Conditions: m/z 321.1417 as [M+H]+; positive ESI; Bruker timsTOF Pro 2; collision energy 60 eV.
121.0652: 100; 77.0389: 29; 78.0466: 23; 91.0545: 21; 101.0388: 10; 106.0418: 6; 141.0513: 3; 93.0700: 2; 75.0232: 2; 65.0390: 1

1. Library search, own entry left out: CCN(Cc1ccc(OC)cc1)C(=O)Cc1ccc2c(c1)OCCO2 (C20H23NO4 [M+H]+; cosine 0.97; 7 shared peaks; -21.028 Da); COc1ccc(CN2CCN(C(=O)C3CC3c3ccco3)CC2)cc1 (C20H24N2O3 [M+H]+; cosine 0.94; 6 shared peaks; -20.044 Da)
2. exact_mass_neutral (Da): 320.1336
3. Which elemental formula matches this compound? C17H18F2N2O2
4. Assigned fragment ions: 121.0652 C8H9O+, 78.0466 C6H6+, 77.0389 C6H5+
5. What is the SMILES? COc1ccc(CNC(=O)NC(C)c2ccc(F)cc2F)cc1
